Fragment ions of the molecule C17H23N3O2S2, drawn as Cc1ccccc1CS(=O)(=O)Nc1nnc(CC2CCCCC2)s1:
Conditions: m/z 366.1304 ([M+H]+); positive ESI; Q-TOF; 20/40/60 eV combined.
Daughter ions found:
77.039:57; 79.055:60; 103.055:57; 105.070:895; 198.107:92; 302.170:999; 366.132:110
CCS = 183.0
